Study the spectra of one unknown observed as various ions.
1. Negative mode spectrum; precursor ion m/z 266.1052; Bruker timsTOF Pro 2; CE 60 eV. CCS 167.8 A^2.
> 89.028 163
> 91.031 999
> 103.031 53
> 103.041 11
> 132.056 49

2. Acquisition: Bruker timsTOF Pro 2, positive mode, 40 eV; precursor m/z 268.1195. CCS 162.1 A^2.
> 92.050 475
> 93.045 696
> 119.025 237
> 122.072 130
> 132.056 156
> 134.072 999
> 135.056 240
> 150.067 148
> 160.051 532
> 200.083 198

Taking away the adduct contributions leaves 267.1125 from 266.1052 as [M-H]-; 267.1122 from 268.1195 as [M+H]+.
Q: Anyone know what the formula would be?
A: C14H13N5O
Q: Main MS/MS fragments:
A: from the [M-H]- precursor, 132.056 C7H6N3-, 103.031 C6H3N2-, 91.031 C5H3N2-, 89.028 C6H3N-
Q: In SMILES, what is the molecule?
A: Cc1ccnc(NC(=O)c2ccc3nnc(C)n3c2)c1
